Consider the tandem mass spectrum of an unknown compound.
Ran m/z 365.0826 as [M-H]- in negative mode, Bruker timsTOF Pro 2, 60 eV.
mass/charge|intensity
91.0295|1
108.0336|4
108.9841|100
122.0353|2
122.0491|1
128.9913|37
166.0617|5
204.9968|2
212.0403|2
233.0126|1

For [M-H]- the neutral molecule weighs 365.0826 + 1.0073 = 366.0899.
Taking C16H16ClFN4O3 from the 147 candidates at 10 ppm (+1.0 ppm error, RDBE 10).
Can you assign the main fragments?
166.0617 C7H8N3O2-, loss of C9H7ClFNO
128.9913 C6H3ClF-, loss of C10H12N4O3
108.9841 C6H2Cl-, loss of C10H13FN4O3
Identity: 3-[4-(4-chloro-2-fluorobenzoyl)piperazine-1-carbonyl]-1-methyl-1H-pyrazol-5-ol, C16H16ClFN4O3, structure Cn1nc(C(=O)N2CCN(C(=O)c3ccc(Cl)cc3F)CC2)cc1O.
